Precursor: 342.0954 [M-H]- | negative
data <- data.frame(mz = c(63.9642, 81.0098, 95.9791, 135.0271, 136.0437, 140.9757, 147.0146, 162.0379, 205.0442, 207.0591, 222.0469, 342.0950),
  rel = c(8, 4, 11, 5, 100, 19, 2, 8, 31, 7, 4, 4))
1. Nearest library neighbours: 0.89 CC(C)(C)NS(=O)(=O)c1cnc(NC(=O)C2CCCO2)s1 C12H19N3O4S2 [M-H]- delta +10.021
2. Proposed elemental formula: C14H21N3O3S2
3. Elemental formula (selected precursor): C14H20N3O3S2-
4. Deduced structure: CC(C)(C)NS(=O)(=O)c1cnc(NC(=O)C2(C)C=CCC2)s1
5. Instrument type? Bruker timsTOF Pro 2
6. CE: 40 eV
7. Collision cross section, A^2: 183.8
